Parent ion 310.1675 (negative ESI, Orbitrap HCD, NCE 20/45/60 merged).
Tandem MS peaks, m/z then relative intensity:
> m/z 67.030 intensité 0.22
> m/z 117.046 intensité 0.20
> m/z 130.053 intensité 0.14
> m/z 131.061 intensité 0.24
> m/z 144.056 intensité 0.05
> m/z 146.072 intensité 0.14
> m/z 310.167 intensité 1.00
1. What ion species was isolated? [M-H]-
2. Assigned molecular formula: C17H21N5O
3. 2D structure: OC1CC(Cn2cccn2)CC1NCc1cccc2cn[nH]c12
4. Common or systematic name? rac-(1R,2R)-2-{[(1H-indazol-7-yl)methyl]amino}-4-[(1H-pyrazol-1-yl)methyl]cyclopentan-1-ol
